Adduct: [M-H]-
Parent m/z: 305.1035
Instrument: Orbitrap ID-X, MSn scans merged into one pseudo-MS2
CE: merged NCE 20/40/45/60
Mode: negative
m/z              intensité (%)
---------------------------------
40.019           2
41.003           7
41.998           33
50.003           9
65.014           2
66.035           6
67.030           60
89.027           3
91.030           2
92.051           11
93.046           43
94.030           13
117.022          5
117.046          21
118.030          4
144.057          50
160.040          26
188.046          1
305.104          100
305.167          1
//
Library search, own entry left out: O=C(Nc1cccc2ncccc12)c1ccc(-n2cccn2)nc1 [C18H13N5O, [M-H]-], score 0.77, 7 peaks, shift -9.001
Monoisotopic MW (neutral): 306.1117
Formula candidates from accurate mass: C14H20F2O3S (+2.1 ppm), C17H14N4O2 (-2.9 ppm), C9H16ClFN8O (-3.9 ppm), C11H19ClN4O4 (+4.2 ppm); 23 CHNOPSFCl formulas within 5 ppm
What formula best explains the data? C17H14N4O2
Fragment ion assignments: 144.057 C8H6N3-; 93.046 C5H5N2-; 67.030 C3H3N2-
Which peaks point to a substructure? 41.998 = cyanate
SMILES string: CC(=O)c1cccc(NC(=O)c2ccc(-n3cccn3)nc2)c1
